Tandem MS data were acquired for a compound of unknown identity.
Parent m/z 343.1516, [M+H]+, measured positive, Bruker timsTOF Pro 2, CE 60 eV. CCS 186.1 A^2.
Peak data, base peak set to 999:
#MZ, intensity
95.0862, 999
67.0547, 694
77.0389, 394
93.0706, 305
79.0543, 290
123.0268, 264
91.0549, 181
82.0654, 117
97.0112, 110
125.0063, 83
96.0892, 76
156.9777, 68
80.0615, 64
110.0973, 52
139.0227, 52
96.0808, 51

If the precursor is [M+H]+, then M = 343.1516 - 1.0073 = 342.1443 Da.
A 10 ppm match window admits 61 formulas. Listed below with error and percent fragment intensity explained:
C14H20F2N6S +1.5 ppm, 98%
C16H26N2O2S2 +2.2 ppm, 98%
C15H22N2O7 +4.7 ppm, 98%
Explained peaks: C16H26N2O2S2 ties C15H22N2O7. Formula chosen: C16H26N2O2S2 (+2.2 ppm, RDBE 5).
Product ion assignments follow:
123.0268 C7H7S+, loss of C9H20N2O2S
97.0112 C5H5S+, loss of C11H22N2O2S
95.0862 C7H11+, loss of C9H16N2O2S2
93.0706 C7H9+, loss of C9H18N2O2S2
91.0549 C7H7+, loss of C9H20N2O2S2
82.0654 C5H8N+, loss of C11H19NO2S2
79.0543 C6H7+, loss of C10H20N2O2S2
77.0389 C6H5+, loss of C10H22N2O2S2; phenyl
67.0547 C5H7+, loss of C11H20N2O2S2
Observed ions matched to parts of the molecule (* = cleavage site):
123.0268 *c1ccccc1SC
95.0862 *CC1CCC(*)CC1
93.0706 *CC1CCC(*)CC1
77.0389 *c1ccccc1*
Annotation: CSc1ccccc1S(=O)(=O)NC1CCC(CN(C)C)CC1, C16H26N2O2S2
